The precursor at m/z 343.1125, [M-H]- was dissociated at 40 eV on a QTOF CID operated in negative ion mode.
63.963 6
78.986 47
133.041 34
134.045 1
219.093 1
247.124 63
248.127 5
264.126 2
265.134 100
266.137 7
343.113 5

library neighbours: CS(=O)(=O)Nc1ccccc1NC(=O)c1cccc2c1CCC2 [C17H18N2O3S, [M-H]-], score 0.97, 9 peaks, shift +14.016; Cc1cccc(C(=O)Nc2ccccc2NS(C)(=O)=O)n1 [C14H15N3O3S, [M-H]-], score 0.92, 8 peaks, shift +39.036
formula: C18H20N2O3S
precursor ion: C18H19N2O3S-
groups: amide, aniline nitrogen, sulfonamide, benzene ring
smiles: c1c(C(=O)Nc2ccccc2NS(C)(=O)=O)ccc2c1CCCC2
